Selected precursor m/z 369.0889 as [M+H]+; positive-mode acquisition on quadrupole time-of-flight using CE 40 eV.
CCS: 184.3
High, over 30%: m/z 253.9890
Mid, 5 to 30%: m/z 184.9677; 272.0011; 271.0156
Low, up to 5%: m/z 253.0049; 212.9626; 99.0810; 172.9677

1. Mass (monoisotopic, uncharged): 368.0807
2. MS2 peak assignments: 271.0156 C10H9Cl2N4O+; 253.9890 C10H6Cl2N3O+
3. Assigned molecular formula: C16H18Cl2N4O2
4. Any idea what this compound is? 1-(2,6-dichlorophenyl)-N-(3-ethyloxolan-3-yl)-5-methyl-1H-1,2,4-triazole-3-carboxamide
5. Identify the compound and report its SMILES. CCC1(NC(=O)c2nc(C)n(-c3c(Cl)cccc3Cl)n2)CCOC1
